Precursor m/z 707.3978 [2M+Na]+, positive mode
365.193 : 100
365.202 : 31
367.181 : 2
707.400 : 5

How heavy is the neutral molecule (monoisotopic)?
342.2056
Candidate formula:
C19H26N4O2
Instrument:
Bruker timsTOF Pro 2
Energy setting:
20 eV
Collision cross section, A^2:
261.9
